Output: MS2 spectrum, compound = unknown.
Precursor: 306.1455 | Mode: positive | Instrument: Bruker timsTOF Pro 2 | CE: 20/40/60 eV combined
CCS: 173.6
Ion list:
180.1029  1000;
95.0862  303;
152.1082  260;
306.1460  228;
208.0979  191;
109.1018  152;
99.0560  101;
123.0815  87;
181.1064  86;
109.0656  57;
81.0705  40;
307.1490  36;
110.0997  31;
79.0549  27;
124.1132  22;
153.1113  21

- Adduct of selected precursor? [M+H]+
- What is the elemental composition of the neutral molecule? C15H19N3O4
- SMILES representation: Cc1cc(NC(=O)CN2C(=O)CC3(CCCCC3)C2=O)no1
